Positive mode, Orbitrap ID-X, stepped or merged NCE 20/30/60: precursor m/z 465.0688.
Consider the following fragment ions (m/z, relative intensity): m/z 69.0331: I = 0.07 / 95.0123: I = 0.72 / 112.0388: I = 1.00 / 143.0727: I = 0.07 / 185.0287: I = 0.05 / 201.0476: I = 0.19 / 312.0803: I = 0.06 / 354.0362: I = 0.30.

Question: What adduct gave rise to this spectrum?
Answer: [M+H]+
Question: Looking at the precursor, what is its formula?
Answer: C22H17N4O4S2+
Question: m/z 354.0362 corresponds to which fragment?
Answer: C17H12N3O2S2+
Question: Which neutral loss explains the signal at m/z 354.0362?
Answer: C5H5NO2
Question: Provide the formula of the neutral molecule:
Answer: C22H16N4O4S2
Question: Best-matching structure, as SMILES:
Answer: O=C(NC(=S)Nc1cccc2c(NC(=S)NC(=O)c3ccco3)cccc12)c1ccco1
